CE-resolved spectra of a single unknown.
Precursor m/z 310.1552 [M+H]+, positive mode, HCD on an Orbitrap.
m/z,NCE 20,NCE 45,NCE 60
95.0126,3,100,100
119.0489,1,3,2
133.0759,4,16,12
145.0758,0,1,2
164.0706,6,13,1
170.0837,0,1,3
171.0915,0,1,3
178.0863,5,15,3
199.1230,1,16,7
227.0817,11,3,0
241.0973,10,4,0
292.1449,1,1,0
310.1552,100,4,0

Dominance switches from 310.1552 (C18H20N3O2+) to 95.0126 (C5H3O2+) across the collision energy range.
1. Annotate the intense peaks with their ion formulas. 199.1230 C13H15N2+, 178.0863 C10H12NO2+, 164.0706 C9H10NO2+, 133.0759 C8H9N2+, 95.0126 C5H3O2+
2. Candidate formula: C18H19N3O2
3. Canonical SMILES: c1ccc2c(c1)nc(C1CCCCN1C(=O)c1ccco1)n2C
